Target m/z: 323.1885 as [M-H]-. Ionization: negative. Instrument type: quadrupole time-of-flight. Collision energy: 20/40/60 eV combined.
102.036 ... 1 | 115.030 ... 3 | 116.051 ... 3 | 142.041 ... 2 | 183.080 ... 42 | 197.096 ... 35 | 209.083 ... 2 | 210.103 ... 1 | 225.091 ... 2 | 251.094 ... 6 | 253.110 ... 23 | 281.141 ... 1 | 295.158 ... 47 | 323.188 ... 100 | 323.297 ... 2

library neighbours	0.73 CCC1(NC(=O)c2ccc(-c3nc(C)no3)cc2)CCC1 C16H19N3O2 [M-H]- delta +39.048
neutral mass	324.1950
formula	C19H24N4O
fragments	295.158 C17H19N4O-; 253.110 C14H13N4O-; 251.094 C14H11N4O-; 197.096 C14H13O-; 183.080 C13H11O-
rdbe	10
name	N-cyclobutyl-4-(3-cyclopropyl-1H-1,2,4-triazol-5-yl)-N-(propan-2-yl)benzamide
smiles	CC(C)N(C(=O)c1ccc(-c2nc(C3CC3)n[nH]2)cc1)C1CCC1
